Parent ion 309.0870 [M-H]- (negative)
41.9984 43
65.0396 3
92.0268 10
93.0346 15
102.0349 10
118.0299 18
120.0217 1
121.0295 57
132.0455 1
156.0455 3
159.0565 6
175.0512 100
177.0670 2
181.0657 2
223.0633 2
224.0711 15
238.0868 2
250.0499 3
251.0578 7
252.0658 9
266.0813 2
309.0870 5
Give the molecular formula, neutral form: C17H14N2O4. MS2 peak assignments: 224.0711 C14H10NO2-; 175.0512 C9H7N2O2-; 121.0295 C7H5O2-; 118.0299 C7H4NO-; 102.0349 C7H4N-; 93.0346 C6H5O-; 92.0268 C6H4O-; 41.9984 CNO-. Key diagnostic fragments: 41.9984 = cyanate. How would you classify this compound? 1,4-benzodiazepines. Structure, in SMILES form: CN1C(=O)c2ccccc2NC(=O)C12OC2c1cccc(O)c1. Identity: (-)-Cyclopenol. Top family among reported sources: Trichocomaceae. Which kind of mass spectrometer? Orbitrap ID-X, MSn scans merged into one pseudo-MS2. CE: NCE 15/20/40/60 merged.
